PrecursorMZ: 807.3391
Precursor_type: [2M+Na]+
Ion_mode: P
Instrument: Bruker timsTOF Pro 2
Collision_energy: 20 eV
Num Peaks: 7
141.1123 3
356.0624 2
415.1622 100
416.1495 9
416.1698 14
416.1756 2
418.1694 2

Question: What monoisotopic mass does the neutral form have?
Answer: 392.1736
Question: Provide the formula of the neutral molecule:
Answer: C23H24N2O4
Question: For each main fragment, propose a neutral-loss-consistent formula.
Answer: 415.1622 C23H24N2NaO4+
